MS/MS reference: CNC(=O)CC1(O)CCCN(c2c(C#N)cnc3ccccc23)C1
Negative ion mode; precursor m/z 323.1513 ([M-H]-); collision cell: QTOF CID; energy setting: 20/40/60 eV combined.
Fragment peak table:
153.0450/0.367 C10H5N2-
167.0611/0.029 C11H7N2-
168.0569/0.177 C10H6N3-
182.0726/0.115 C11H8N3-
248.1179/0.110 C16H14N3-
250.0995/1.000 C15H12N3O-
251.0981/0.032
323.1514/0.162 C18H19N4O2-
Ion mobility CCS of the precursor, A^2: 176.0
